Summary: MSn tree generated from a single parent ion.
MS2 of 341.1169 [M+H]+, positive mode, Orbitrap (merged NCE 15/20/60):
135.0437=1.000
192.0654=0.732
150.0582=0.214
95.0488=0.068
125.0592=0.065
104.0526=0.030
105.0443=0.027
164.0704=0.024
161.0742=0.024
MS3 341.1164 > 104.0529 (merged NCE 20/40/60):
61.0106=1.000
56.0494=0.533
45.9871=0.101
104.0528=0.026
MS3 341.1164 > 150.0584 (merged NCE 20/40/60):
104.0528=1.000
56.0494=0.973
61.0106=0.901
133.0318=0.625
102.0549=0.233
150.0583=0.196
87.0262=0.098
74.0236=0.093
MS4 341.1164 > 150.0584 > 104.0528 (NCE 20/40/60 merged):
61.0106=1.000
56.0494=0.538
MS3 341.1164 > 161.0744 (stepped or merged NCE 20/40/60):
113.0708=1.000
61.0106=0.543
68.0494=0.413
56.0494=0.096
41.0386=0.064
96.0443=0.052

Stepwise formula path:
C15H21N2O5S+ -(C11H11NO5)-> C4H10NS+
C15H21N2O5S+ -(C10H9NO3)-> C5H12NO2S+ -(CH2O2)-> C4H10NS+
C15H21N2O5S+ -(C9H8O4)-> C6H13N2OS+
1. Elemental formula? C15H20N2O5S
2. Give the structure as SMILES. COc1ccc(C(=O)NCC(=O)NC(CCSC)C(=O)O)cc1
